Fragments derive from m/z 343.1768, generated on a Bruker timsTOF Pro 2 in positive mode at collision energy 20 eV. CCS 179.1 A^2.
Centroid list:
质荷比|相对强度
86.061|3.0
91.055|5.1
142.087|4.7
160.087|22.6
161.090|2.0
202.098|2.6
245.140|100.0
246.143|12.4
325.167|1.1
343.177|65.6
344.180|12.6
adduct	[M+H]+
formula	C18H22N4O3
smiles	O=C(C1CCOC1)N1CCOCC1c1ncnn1Cc1ccccc1
